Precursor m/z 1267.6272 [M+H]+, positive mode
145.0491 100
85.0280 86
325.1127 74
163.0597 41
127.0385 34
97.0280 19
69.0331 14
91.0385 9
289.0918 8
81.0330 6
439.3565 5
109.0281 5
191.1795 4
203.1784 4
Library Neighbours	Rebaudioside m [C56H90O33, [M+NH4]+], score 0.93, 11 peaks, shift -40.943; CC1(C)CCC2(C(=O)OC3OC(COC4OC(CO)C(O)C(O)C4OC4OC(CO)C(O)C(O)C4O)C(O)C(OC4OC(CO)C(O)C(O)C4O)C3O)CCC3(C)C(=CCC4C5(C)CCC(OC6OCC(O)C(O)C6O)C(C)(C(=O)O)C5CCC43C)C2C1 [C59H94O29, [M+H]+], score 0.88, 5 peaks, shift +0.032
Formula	C60H98O28
Fragments	325.1127 C12H21O10+; 163.0597 C6H11O5+; 145.0491 C6H9O4+; 127.0385 C6H7O3+; 97.0280 C5H5O2+; 91.0385 C3H7O3+; 85.0280 C4H5O2+; 69.0331 C4H5O+
Np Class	Terpenoids / Triterpenoids
Smiles	CC1(C)CCC2(C(=O)OC3OC(CO)C(O)C(O)C3O)CCC3(C)C(=CCC4C5(C)CCC(OC6OC(CO)C(O)C(OC7OC(CO)C(O)C(OC8OC(CO)C(O)C(O)C8O)C7O)C6OC6OC(CO)C(O)C(O)C6O)C(C)(C)C5CCC43C)C2C1
Name	Congmunoside X
Reported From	Aralia elata
Instrument	Orbitrap ID-X
Collision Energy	merged NCE 20/30/60
